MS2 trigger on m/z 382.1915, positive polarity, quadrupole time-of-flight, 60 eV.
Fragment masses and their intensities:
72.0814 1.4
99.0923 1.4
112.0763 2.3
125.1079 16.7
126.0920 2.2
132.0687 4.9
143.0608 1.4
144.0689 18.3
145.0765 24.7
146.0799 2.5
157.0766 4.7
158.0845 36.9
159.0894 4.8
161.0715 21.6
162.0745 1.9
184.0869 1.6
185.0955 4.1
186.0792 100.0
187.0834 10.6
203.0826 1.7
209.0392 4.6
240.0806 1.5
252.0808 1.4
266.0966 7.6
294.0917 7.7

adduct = [M+H]+
neutral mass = 381.1835
precursor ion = C17H28N5O3S+
fragments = 294.0917 C13H16N3O3S+; 266.0966 C12H16N3O2S+; 158.0845 C10H10N2+; 157.0766 C10H9N2+; 145.0765 C9H9N2+; 144.0689 C9H8N2+; 132.0687 C8H8N2+; 125.1079 C7H13N2+
formula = C17H27N5O3S
rdbe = 7
groups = amide; primary amine; sulfonamide; benzene ring; imidazole
smiles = c1cc(S(=O)(=O)N(C)C)cc2nc(CCC(=O)N(C)C(C)CN)n(C)c12
